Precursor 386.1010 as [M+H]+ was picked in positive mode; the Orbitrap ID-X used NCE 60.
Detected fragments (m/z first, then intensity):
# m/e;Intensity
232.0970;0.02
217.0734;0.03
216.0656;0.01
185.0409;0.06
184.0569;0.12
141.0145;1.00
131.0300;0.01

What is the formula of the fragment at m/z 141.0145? C7H3F2O+. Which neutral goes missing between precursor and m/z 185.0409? C9H9F2NO2. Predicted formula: C18H15F4NO4. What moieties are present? ester; amide; benzene ring; aryl fluoride. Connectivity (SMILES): O=C(NCCOCCOC(=O)c1ccc(F)c(F)c1)c1ccc(F)c(F)c1.
